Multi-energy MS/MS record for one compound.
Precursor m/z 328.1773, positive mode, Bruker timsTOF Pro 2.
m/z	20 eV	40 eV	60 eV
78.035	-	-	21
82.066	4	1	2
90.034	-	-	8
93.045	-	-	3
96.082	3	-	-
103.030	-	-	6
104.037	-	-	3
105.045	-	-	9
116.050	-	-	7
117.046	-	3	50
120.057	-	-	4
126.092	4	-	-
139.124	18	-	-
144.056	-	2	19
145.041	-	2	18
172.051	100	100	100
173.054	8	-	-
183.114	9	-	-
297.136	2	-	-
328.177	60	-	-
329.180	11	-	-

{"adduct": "[M+H]+", "formula": "C17H21N5O2", "smiles": "O=C(c1cnn(-c2cccnc2)c1)N1CCC(CC(=O)NC)CC1"}
